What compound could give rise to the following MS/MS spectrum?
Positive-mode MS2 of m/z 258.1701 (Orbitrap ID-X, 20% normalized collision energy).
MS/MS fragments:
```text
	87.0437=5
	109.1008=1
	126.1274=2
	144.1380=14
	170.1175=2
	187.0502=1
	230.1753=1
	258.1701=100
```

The [M+H]+ assignment implies a neutral mass of 258.1701 - 1.0073 = 257.1628 Da.
We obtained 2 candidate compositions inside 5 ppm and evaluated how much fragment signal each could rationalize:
C13H23NO4 +0.4 ppm, 96%
C14H19N5 -4.8 ppm, 13%
The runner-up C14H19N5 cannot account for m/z 144.1380, which C13H23NO4 explains as C8H18NO+.
Fragments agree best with C13H23NO4, which has 3 rings plus double bonds and a +0.4 ppm error.
Given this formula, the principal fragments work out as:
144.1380 C8H18NO+, loss of C5H6O3
87.0437 C4H7O2+, loss of C9H17NO2
Assign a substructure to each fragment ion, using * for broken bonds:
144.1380 *N1CCC(CC)(CO)CC1
87.0437 *C1COCCO1
Taken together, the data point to CCC1(CO)CCN(C(=O)C2COCCO2)CC1 (C13H23NO4).
